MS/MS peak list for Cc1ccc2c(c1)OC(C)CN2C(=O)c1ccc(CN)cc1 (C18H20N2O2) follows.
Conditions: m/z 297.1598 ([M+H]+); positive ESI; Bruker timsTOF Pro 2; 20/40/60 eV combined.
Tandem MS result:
Peak: 89.0397 / 38
Peak: 105.0349 / 25
Peak: 106.0663 / 15
Peak: 119.0500 / 10
Peak: 134.0610 / 100
Peak: 162.0924 / 29
Peak: 280.1344 / 35
Peak: 297.1604 / 42
